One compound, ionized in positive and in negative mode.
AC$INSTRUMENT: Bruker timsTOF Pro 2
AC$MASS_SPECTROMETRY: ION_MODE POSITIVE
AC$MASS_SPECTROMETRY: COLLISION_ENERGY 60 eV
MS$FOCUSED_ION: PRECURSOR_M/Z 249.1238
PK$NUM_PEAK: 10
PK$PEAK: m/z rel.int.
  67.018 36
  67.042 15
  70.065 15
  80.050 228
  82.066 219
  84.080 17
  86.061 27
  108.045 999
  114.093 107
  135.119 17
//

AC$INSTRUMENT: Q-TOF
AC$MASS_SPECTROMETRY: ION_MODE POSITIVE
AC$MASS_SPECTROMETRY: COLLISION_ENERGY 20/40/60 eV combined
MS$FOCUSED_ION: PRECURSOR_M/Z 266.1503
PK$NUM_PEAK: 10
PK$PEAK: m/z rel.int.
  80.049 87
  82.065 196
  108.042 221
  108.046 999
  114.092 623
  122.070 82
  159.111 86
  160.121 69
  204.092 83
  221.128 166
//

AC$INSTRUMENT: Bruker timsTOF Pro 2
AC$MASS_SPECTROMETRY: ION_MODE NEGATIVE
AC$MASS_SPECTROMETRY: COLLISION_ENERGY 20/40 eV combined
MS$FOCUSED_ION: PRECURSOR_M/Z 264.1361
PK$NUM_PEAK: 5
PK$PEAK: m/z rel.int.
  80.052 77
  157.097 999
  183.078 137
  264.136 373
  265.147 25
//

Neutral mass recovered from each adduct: 265.1431 from 249.1238 as [M+H-NH3]+, 265.1430 from 266.1503 as [M+H]+, 265.1434 from 264.1361 as [M-H]-.
Give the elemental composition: C13H19N3O3. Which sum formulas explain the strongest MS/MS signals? from the [M-H]- precursor, 183.078 C8H11N2O3-, 157.097 C7H13N2O2-, 80.052 C5H6N-. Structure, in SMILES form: N1(C(=O)c2cc[nH]c2C)CCCC1(COC)C(N)=O.
